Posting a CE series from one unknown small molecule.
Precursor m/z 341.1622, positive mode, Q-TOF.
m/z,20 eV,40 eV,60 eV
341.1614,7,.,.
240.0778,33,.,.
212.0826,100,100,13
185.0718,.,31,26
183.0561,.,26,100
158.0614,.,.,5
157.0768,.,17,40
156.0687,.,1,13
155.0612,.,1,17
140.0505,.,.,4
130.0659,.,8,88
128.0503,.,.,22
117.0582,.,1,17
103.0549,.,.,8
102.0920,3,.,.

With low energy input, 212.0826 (C12H10N3O+) is the prominent product ion; with high energy input, 183.0561 (C11H7N2O+) is.
adduct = [M+H]+
fragments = 240.0778 C13H10N3O2+, 212.0826 C12H10N3O+, 185.0718 C11H9N2O+, 183.0561 C11H7N2O+, 157.0768 C10H9N2+, 156.0687 C10H8N2+, 155.0612 C10H7N2+, 128.0503 C9H6N+
formula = C18H20N4O3
name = 5-{2-[2-(methoxymethyl)azetidin-1-yl]-2-oxoethyl}-1-phenyl-1H,4H,5H,6H-pyrrolo[3,4-c]pyrazol-4-one
smiles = COCC1CCN1C(=O)CN1Cc2c(cnn2-c2ccccc2)C1=O
